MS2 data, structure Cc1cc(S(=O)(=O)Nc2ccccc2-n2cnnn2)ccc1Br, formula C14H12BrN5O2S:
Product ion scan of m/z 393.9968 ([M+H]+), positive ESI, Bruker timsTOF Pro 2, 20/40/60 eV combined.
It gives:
| m/z | rel. int. |
|---|---|
| 90.046 | 64 |
| 105.045 | 79 |
| 106.053 | 103 |
| 132.056 | 88 |
| 133.064 | 999 |
| 168.965 | 76 |
CCS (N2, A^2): 179.1
